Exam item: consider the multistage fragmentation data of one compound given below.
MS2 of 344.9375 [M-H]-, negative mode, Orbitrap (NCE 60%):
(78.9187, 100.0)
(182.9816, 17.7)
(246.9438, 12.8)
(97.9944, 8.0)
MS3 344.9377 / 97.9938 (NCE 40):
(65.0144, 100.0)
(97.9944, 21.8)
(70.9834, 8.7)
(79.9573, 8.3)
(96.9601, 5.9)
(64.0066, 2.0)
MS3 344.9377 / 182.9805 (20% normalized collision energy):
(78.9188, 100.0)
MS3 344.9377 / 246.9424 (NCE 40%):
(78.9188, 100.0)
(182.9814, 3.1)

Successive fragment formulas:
C11H10BrN2O2S2-, minus C8H8BrO2S gives C3H2N2S-
C11H10BrN2O2S2-, minus C3H2N2O2S2 gives C8H8Br-
C11H10BrN2O2S2-, minus C3H2N2S gives C8H8BrO2S-
Formula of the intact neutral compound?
C11H11BrN2O2S2
What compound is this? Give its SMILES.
Cc1cc(S(=O)(=O)Nc2nccs2)c(C)cc1Br
Name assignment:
4-bromo-2,5-dimethyl-N-(1,3-thiazol-2-yl)benzenesulfonamide
